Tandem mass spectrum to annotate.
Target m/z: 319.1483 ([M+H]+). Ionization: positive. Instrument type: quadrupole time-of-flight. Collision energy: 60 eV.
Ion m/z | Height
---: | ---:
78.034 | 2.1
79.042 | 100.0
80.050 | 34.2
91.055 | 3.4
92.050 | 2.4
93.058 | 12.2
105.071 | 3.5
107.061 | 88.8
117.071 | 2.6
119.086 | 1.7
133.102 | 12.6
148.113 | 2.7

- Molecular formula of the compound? C17H22N2O2S
- What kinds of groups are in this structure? sulfonamide, benzene ring, pyridine
- Assigned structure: c1(C)c(C)c(C)c(S(=O)(=O)NCc2cccnc2)c(C)c1C
